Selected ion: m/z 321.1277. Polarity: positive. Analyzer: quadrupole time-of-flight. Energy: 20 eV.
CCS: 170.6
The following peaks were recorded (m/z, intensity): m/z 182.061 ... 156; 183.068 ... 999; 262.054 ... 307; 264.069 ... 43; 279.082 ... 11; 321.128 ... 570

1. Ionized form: [M+H]+
2. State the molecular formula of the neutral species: C16H20N2O3S
3. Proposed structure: CC(C)NCc1cccnc1Oc1cccc(S(C)(=O)=O)c1
4. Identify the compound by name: {[2-(3-methanesulfonylphenoxy)pyridin-3-yl]methyl}(propan-2-yl)amine
